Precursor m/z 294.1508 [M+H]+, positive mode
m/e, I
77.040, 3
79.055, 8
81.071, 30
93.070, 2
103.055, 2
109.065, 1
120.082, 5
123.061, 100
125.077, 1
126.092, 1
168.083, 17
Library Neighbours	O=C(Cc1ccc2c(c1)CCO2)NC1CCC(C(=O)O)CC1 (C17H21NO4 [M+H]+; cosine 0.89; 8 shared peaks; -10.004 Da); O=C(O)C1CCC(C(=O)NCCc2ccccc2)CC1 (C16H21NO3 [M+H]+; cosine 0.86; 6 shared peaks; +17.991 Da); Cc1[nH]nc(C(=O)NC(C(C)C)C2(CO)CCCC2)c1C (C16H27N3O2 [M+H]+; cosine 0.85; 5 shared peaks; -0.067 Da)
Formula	C16H20FNO3
Rdbe	7
Groups	carboxylic acid; amide; benzene ring; aryl fluoride
Smiles	Cc1ccc(F)c(CC(=O)NC2CCC(C(=O)O)CC2)c1
Instrument	Bruker timsTOF Pro 2
Collision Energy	40 eV
Ccs	173.6
